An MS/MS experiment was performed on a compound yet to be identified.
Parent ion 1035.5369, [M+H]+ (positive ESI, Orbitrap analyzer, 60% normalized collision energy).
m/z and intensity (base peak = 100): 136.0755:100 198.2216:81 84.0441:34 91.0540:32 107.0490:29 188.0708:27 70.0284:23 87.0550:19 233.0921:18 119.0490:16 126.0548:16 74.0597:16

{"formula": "C47H74N10O16", "class": "Organic acids and derivatives > Peptidomimetics > Hybrid peptides", "smiles": "CC(C)CCCCCCCCCC1CC(=O)NC(CC(N)=O)C(=O)NC(Cc2ccc(O)cc2)C(=O)NC(CC(N)=O)C(=O)NC(CO)C(=O)NC(CCC(=O)O)C(=O)NC(CO)C(=O)NC(C(C)O)C(=O)N1", "name": "Bacillomycin Lc 2", "reported_from": "Bacillus subtilis"}
